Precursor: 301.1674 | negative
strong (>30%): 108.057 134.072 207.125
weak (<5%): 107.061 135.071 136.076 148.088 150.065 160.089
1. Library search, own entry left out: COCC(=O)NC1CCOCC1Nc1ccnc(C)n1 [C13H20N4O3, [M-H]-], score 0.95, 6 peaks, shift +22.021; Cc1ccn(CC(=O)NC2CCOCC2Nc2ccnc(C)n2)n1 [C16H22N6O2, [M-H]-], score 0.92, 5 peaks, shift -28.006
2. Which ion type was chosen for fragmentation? [M-H]-
3. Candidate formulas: C16H22N4O2 (+1.3 ppm), C13H23FN4O3 (-2.5 ppm), C14H27N2O3P (-4.1 ppm), C11H23ClN8 (+4.2 ppm), C14H21F3N4 (+9.4 ppm); 16 CHNOPSFCl formulas within 10 ppm
4. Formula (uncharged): C16H22N4O2
5. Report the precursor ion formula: C16H21N4O2-
6. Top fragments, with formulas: 207.125 C10H15N4O-, 134.072 C7H8N3-, 108.057 C5H6N3-
7. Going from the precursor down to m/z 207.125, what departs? C6H6O
8. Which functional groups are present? amide, pyrimidine
9. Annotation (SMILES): Cc1nccc(NC2COCCC2NC(=O)C2CC=CC2)n1
10. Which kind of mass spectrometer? Bruker timsTOF Pro 2
11. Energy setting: 40 eV
12. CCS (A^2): 176.3
